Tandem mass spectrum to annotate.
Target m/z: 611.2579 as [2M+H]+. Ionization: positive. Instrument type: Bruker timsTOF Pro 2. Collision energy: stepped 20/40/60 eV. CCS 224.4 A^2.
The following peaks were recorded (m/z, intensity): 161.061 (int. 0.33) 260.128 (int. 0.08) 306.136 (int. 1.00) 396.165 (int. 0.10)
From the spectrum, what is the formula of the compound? C16H19NO5. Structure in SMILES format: CC1CN(C(=O)c2ccc3c(c2)CCOC3)CC(C(=O)O)O1.
